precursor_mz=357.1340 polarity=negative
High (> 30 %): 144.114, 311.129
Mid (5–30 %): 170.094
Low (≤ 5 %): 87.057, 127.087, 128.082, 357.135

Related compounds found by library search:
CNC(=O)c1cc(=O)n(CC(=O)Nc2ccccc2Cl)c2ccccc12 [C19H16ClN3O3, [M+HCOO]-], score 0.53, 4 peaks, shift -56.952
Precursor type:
[M+HCOO]-
What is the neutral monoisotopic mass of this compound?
312.1353
Formulas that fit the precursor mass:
C14H21ClN4O2 (+1.6 ppm), C13H21N4O3P (+2.1 ppm), C13H29O2PS2 (+3.6 ppm); 39 CHNOPSFCl formulas within 10 ppm
Which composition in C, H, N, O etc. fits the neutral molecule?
C14H21ClN4O2
Which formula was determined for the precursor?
C15H22ClN4O4-
Which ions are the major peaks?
311.129 C14H20ClN4O2-; 170.094 C7H12N3O2-; 144.114 C6H14N3O-
What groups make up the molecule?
amide, primary amine, urea, benzene ring, aryl chloride
Assigned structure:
CC(C)(N)CNC(=O)CNC(=O)NCc1ccc(Cl)cc1
Identity:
N-(2-amino-2-methylpropyl)-2-({[(4-chlorophenyl)methyl]carbamoyl}amino)acetamide
Instrument:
Bruker timsTOF Pro 2
Collision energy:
stepped 20/40/60 eV
CCS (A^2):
184.8
